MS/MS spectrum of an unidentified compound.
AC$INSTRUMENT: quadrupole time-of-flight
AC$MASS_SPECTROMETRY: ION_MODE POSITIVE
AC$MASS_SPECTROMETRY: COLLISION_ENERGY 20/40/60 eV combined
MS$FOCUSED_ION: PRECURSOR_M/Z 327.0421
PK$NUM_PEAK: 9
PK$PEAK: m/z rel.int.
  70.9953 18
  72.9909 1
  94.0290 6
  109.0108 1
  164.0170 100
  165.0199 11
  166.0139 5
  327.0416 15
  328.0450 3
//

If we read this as [M+H]+, the neutral should be 327.0421 - 1.0073 = 326.0348 Da.
Of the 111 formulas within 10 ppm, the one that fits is C14H9F3N2O2S (+3.5 ppm, RDBE 10).
My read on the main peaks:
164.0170 C8H6NOS+, loss of C6H4F3NO
94.0290 C5H4NO+, loss of C9H6F3NOS
Substructure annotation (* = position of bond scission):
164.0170 *Cc1csc(-c2ccoc2)n1
94.0290 *c1ccc(=O)n(*)c1
The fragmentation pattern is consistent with c1cc(-c2nc(Cn3cc(C(F)(F)F)ccc3=O)cs2)co1, formula C14H9F3N2O2S.
